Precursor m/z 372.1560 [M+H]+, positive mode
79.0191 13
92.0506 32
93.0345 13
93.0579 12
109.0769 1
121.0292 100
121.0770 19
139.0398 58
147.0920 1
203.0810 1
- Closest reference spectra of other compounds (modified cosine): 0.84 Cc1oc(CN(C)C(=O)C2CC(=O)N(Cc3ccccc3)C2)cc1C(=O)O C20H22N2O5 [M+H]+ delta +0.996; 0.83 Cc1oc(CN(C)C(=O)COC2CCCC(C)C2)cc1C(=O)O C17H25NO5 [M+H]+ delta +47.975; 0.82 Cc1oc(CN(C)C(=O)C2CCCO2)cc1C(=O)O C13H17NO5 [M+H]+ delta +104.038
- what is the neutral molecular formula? C19H21N3O5
- Precursor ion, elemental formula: C19H22N3O5+
- Identify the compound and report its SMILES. Cc1oc(CN(C)C(=O)C2CC(=O)N(Cc3ccccn3)C2)cc1C(=O)O
- Which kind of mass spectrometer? Bruker timsTOF Pro 2
- Energy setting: 60 eV
- Collision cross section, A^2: 181.5
